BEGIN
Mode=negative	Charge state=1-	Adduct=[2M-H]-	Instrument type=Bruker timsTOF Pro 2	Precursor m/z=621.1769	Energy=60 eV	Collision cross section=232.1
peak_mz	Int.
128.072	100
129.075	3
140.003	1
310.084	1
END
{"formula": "C15H18ClNO4", "groups": "carboxylic acid, amide, methoxy, benzene ring, pyrrolidine, aryl chloride", "smiles": "COc1ccc(Cl)cc1CC(=O)N1CCC(C)(C(=O)O)C1"}
